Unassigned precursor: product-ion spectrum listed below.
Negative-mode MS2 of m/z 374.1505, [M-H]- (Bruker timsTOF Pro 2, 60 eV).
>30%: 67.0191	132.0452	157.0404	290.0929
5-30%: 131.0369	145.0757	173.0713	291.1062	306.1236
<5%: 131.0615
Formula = C22H21N3O3
Smiles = Cc1ccc(C(=O)Nc2cccc3c2CCN3C)cc1NC(=O)c1ccco1
